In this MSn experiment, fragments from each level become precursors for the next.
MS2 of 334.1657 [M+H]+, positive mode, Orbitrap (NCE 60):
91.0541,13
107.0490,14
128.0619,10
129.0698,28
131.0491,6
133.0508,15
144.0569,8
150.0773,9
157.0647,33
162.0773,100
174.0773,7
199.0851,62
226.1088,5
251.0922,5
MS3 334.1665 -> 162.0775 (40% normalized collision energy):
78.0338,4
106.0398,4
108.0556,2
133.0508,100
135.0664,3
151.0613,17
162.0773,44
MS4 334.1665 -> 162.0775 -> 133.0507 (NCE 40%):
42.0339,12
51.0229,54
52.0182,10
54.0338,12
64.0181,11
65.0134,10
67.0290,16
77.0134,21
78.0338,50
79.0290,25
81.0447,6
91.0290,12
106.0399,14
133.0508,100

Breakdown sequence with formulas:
C19H20N5O+ -(C12H12O)-> C7H8N5+ -(CH3N)-> C6H5N4+
Give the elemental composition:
C19H19N5O
Structure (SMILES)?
Cn1ncc2c(N3CCCC4(C=Cc5ccccc5O4)C3)ncnc21
